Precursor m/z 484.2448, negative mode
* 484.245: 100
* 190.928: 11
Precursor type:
[M-H]-
Exact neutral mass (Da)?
485.2539
Formulas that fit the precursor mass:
C17H37F2N9OS2 (-2.0 ppm), C22H37ClFN7S (+3.5 ppm), C27H31N7O2 (-3.8 ppm); 73 CHNOPSFCl formulas within 5 ppm
Top-ranked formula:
C27H31N7O2
What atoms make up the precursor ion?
C27H30N7O2-
MS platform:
Orbitrap ID-X
CE:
NCE 20
